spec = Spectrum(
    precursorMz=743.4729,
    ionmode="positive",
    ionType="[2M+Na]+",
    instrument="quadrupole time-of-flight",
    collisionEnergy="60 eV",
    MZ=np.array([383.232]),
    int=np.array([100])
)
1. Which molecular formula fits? C21H32N2O3
